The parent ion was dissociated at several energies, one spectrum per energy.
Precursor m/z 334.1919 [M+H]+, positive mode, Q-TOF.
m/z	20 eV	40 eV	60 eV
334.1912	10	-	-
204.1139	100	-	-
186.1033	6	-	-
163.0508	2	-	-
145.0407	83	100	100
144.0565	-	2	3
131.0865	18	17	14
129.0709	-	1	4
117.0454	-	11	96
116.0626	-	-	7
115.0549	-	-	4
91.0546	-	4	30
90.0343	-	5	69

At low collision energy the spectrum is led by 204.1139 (C11H14N3O+); at high energy, 145.0407 (C8H5N2O+) takes over.
- What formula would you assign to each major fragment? 204.1139 C11H14N3O+, 145.0407 C8H5N2O+, 131.0865 C10H11+, 117.0454 C7H5N2+, 91.0546 C7H7+
- Determine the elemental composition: C21H23N3O
- Name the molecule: N-propyl-N-(1,2,3,4-tetrahydronaphthalen-2-yl)-1H-indazole-7-carboxamide
- Can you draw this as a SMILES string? CCCN(C(=O)c1cccc2cn[nH]c12)C1CCc2ccccc2C1
